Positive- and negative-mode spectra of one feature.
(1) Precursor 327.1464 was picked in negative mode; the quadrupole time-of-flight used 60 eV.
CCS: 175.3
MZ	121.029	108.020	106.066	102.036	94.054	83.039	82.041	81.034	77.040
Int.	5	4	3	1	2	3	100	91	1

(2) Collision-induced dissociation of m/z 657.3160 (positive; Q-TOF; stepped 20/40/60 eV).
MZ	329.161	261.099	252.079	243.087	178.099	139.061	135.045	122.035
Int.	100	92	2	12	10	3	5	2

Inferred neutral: 328.1537 from 327.1464 as [M-H]-, 328.1544 from 657.3160 as [2M+H]+
Question: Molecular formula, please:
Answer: C17H20N4O3
Question: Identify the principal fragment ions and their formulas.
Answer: from the [2M+H]+ precursor, 329.161 C17H21N4O3+; 261.099 C12H13N4O3+; 243.087 C12H11N4O2+; 178.099 C9H12N3O+; 135.045 C8H7O2+
Question: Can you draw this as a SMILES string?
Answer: CC(C1CC1)n1cc(NC(=O)NCc2ccc(C(=O)O)cc2)cn1
Question: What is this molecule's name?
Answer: 4-[({[1-(1-cyclopropylethyl)-1H-pyrazol-4-yl]carbamoyl}amino)methyl]benzoic acid
